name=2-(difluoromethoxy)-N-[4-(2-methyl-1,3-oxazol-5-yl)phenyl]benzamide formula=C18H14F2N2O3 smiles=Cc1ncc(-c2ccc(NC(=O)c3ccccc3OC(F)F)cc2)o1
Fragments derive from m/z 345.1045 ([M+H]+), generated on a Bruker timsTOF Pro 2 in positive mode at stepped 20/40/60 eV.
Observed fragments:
tall (> 30 %) | 121.029	345.106 [C18H15F2N2O3+]
medium (5–30 %) | 95.030 [C6H4F+]	123.025	159.068 [C10H9NO+]	163.067	171.026 [C8H5F2O2+]	185.071 [C11H9N2O+]
short (≤ 5 %) | 75.023 [C6H3+]	93.034 [C6H5O+]	116.050 [C8H6N+]	158.061	205.078	277.097 [C17H13N2O2+]	283.088 [C16H12FN2O2+]	305.093 [C18H13N2O3+]
CCS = 186.8
